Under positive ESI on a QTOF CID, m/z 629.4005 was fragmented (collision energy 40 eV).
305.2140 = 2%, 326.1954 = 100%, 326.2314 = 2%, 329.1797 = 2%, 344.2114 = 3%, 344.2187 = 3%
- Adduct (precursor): [2M+Na]+
- Neutral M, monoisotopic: 303.2059
- Formula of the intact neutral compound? C16H25N5O
- Product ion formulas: 326.1954 C16H25N5NaO+
